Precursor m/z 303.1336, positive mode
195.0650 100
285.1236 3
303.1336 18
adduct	[M+H]+
formula	C16H18N2O4
fragments	285.1236 C16H17N2O3+; 195.0650 C10H11O4+
groups	amide; methoxy; benzene ring; pyridine
smiles	c1(OC)c(OC)cc(C(=O)NCc2ccccn2)cc1OC
name	3,4,5-trimethoxy-N-(pyridin-2-ylmethyl)benzamide
instrument	Orbitrap ID-X
collision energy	NCE 20%
